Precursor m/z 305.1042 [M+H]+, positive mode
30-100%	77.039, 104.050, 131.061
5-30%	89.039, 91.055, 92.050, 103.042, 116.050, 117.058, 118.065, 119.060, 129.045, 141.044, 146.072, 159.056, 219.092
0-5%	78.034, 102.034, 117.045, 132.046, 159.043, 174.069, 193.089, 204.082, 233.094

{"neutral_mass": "304.0960", "formula": "C17H12N4O2", "smiles": "c1ccc(-c2nn3c(=O)[nH]c4c(C)cccc4c3nc2=O)cc1", "instrument": "Bruker timsTOF Pro 2", "collision_energy": "60 eV"}
